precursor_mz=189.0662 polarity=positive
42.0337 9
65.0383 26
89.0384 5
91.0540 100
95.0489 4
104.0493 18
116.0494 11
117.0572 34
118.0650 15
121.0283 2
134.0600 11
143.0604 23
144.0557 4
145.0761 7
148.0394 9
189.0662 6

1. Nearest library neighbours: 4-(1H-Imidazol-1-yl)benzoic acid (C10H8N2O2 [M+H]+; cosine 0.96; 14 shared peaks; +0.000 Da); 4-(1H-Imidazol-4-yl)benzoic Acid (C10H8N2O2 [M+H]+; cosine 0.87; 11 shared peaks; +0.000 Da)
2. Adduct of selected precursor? [M+H]+
3. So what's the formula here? C10H8N2O2
4. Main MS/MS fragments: 145.0761 C9H9N2+, 143.0604 C9H7N2+, 95.0489 C6H7O+, 89.0384 C7H5+
5. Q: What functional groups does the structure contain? carboxylic acid; benzene ring; imidazole
6. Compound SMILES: O=C(O)c1cccc(-n2ccnc2)c1
7. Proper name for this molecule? 3-(1H-imidazol-1-yl)benzoic acid
8. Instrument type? Orbitrap ID-X
9. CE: NCE 60%
